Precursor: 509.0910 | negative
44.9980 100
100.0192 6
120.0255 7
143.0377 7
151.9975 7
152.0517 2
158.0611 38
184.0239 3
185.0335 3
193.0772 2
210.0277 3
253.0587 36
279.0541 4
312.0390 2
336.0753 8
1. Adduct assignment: [M+HCOO]-
2. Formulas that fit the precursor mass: C21H16F4N4O2S (-0.5 ppm), C12H25ClN6O7S2 (+2.9 ppm), C18H32Cl2FO2PS2 (-3.1 ppm); 209 CHNOPSFCl formulas within 5 ppm
3. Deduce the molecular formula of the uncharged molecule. C21H16F4N4O2S
4. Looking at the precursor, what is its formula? C22H17F4N4O4S-
5. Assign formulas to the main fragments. 158.0611 C10H8NO-; 151.9975 C7H3FNS-; 120.0255 C7H3FN-; 100.0192 C7H2N-
6. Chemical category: Azolidines / Imidazolidines
7. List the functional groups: amide; lactam; aniline nitrogen; nitrile; benzene ring; trifluoromethyl; aryl fluoride
8. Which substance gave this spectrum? Enzalutamide
9. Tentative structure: CNC(=O)c1ccc(N2C(=S)N(c3ccc(C#N)c(C(F)(F)F)c3)C(=O)C2(C)C)cc1F
10. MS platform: Orbitrap ID-X
11. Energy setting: 60% (normalized)
